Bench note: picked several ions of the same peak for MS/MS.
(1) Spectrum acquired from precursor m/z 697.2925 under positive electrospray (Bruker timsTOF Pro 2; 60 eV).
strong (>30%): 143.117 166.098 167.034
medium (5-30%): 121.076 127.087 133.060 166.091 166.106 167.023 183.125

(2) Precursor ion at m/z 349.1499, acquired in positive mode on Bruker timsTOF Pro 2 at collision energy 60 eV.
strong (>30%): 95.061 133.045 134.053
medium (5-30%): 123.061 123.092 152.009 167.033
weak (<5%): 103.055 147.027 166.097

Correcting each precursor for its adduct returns 348.1426 from 697.2925 as [2M+H]+; 348.1426 from 349.1499 as [M+H]+.
Q: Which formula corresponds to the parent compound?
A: C17H21FN4OS
Q: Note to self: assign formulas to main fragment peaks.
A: from the [2M+H]+ precursor, 166.098 C8H12N3O+; 143.117 C7H15N2O+; 127.087 C6H11N2O+; 121.076 C7H9N2+
Q: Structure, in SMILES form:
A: c1cc(F)c2c(c1)C(NC(=O)NCCCc1cn[nH]c1C)CCS2
